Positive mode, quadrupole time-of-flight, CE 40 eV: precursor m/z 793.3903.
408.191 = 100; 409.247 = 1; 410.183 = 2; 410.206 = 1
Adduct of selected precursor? [2M+Na]+
Exact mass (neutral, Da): 385.2002
Which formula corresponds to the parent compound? C21H27N3O4
